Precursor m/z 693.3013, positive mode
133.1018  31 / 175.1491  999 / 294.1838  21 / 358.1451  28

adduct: [2M+Na]+
neutral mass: 335.1555
formula: C18H25NO3S
fragments: 175.1491 C13H19+
groups: sulfone, benzene ring
name: 3-{[(4-tert-butyl-2,6-dimethylphenyl)methanesulfonyl]methyl}-5-methyl-1,2-oxazole
smiles: Cc1cc(CS(=O)(=O)Cc2c(C)cc(C(C)(C)C)cc2C)no1
instrument: Bruker timsTOF Pro 2
collision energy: 60 eV
ccs: 262.1
